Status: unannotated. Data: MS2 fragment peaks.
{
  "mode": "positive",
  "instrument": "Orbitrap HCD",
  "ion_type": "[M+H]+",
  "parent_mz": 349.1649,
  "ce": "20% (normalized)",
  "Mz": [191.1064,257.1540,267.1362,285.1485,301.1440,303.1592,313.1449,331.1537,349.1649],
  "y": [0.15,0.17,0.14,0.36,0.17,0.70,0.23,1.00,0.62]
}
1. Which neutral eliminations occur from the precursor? H2O (water) to 331.1537; H4O2 (two waters) to 313.1449; CH2O2 (formic acid (or H2O + CO)) to 303.1592
2. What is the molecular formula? C19H24O6
3. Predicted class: Lipids and lipid-like molecules > Steroids and steroid derivatives > Steroid lactones
4. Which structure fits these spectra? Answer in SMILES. CC1=CC(=O)C(O)C2(C)C1CC(=O)C1(C)C3C(=O)OC(C3C)C(O)C12
5. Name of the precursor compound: Eurycomalactone
6. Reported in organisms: Eurycoma longifolia
